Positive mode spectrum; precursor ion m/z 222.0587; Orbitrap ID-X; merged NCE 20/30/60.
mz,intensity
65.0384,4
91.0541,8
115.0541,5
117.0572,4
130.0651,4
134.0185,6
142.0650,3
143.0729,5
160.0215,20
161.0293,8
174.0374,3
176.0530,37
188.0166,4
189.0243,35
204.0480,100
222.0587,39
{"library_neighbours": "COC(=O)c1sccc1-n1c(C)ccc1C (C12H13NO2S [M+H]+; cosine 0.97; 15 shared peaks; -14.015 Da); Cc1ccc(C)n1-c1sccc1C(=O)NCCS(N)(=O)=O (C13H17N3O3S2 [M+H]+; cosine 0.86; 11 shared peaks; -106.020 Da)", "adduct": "[M+H]+", "neutral_mass": "221.0510", "formula": "C11H11NO2S", "fragments": "204.0480 C11H10NOS+; 189.0243 C10H7NOS+; 188.0166 C10H6NOS+; 176.0530 C10H10NS+; 174.0374 C10H8NS+; 161.0293 C9H7NS+; 160.0215 C9H6NS+; 65.0384 C5H5+", "smiles": "Cc1ccc(C)n1-c1ccsc1C(=O)O"}
